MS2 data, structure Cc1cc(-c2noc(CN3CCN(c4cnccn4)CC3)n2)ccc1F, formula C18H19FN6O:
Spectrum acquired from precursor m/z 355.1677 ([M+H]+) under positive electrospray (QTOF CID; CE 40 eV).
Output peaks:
Intense: 148.088, 177.114, 122.072. Moderate: 162.091, 82.066 [C5H8N+], 134.072, 120.057, 146.072 [C8H8N3+]. Faint: 98.085 [C5H10N2+], 147.068, 96.057, 79.030.
